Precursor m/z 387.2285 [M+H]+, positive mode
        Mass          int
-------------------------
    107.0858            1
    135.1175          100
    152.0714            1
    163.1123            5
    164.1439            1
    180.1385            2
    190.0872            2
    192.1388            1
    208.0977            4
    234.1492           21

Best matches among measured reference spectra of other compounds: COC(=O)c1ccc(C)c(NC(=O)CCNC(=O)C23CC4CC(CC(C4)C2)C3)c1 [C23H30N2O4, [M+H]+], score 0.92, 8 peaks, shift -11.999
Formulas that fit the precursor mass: C13H32FN6O4P (+1.4 ppm), C22H30N2O4 (+1.7 ppm), C13H35N6O3PS (-4.3 ppm), C15H35FN4O2S2 (+6.9 ppm), C18H32FN4O2P (-9.0 ppm); 59 CHNOPSFCl formulas within 10 ppm
Give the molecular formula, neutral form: C22H30N2O4
What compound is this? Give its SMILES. COc1ccc(NC(=O)CCNC(=O)C23CC4CC(CC(C4)C2)C3)cc1OC
Which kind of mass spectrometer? Bruker timsTOF Pro 2
CE: 40 eV
Collision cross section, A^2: 205.3
